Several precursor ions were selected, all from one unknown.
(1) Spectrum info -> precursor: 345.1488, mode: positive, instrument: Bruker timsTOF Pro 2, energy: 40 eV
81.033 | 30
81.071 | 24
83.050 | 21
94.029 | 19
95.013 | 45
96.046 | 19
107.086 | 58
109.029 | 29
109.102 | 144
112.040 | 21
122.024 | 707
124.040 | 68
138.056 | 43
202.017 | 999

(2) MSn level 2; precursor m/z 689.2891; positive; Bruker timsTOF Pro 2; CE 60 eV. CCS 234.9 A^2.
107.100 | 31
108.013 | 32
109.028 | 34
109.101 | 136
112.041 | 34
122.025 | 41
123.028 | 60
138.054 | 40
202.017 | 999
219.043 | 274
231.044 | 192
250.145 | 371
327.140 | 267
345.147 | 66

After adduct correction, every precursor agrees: 344.1415 from 345.1488 as [M+H]+, 344.1409 from 689.2891 as [2M+H]+.
Q: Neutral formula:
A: C15H24N2O5S
Q: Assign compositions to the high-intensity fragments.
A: from the [M+H]+ precursor, 202.017 C7H8NO4S+, 124.040 C6H6NO2+, 122.024 C6H4NO2+, 109.102 C8H13+, 107.086 C8H11+
Q: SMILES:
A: CS(=O)(=O)NCc1ccc(C(=O)NCC2CCCC(CO)C2)o1
